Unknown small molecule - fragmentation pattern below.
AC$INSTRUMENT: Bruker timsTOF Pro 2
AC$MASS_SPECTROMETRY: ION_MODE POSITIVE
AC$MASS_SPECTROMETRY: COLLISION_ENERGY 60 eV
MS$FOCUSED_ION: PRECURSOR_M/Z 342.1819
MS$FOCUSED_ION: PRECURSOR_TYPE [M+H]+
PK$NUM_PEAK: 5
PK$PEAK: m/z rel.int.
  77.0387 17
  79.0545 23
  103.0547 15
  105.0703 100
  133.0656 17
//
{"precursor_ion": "C19H24N3O3+", "formula": "C19H23N3O3", "groups": "amide; benzene ring; piperidine", "smiles": "Cc1cc(C(=O)N2CCCC(NC(=O)c3c(C)cccc3C)C2)on1"}
